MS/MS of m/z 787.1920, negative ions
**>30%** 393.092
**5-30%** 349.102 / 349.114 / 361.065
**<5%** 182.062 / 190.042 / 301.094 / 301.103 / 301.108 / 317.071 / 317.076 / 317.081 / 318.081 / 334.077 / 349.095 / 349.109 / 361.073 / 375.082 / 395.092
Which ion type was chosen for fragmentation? [2M-H]-. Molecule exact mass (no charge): 394.0987. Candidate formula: C21H18N2O4S. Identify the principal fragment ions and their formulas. 349.102 C20H17N2O2S-. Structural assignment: COc1ccccc1-c1nc(C(=O)N2Cc3ccccc3CC2C(=O)O)cs1. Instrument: Bruker timsTOF Pro 2. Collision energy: 20/40/60 eV combined. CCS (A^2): 263.7.
